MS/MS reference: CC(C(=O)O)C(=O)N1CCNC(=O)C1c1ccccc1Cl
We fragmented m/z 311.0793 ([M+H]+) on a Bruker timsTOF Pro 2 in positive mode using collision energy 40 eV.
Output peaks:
98.0607 712 C5H8NO+
99.0557 454 C4H7N2O+
100.0756 796 C5H10NO+
126.0552 645 C6H8NO2+
138.9955 421
140.0263 430 C7H7ClN+
184.0627 999 C8H10NO4+
209.0470 771 C10H10ClN2O+
CCS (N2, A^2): 164.4
